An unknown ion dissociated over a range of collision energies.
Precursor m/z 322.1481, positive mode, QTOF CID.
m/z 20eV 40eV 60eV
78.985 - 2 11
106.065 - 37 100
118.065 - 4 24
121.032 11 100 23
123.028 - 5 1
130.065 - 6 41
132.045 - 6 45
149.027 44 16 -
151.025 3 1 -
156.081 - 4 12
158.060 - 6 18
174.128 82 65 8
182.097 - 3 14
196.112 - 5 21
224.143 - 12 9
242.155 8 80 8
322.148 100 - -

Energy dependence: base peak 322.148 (C17H24NO3S+) at low CE -> 106.065 (C7H8N+) at high CE.
1. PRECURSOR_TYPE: [M+H]+
2. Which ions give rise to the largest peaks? 242.155 C16H20NO+, 224.143 C16H18N+, 196.112 C14H14N+, 182.097 C13H12N+, 174.128 C12H16N+, 158.060 C10H8NO+, 156.081 C11H10N+, 149.027 C5H9O3S+
3. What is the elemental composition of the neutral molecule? C17H23NO3S
4. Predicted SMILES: CS(=O)(=O)CCCC(=O)N1CC2(CCCC2)c2ccccc21
